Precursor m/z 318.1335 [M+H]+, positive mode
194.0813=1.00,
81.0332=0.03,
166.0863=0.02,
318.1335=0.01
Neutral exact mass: 317.1263
Which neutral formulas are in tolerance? C17H19NO5 (-0.3 ppm), C12H20ClN5O3 (+2.4 ppm), C10H25ClN3O4P (-2.8 ppm); 21 CHNOPSFCl formulas within 5 ppm
Assigned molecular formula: C17H19NO5
Enter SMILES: COc1ccccc1OCc1ccc(C(=O)N2CCOCC2)o1
Instrument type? Orbitrap ID-X
CE: NCE 15%
